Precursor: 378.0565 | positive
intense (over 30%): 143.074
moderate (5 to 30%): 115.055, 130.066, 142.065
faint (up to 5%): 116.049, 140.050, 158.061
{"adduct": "[M+H]+", "formula": "C18H16ClNO4S", "fragments": "143.074 C10H9N+; 142.065 C10H8N+", "smiles": "COc1cc(S(=O)(=O)Nc2cccc3ccccc23)c(OC)cc1Cl", "instrument": "Bruker timsTOF Pro 2", "collision_energy": "60 eV", "ccs": "184.6"}
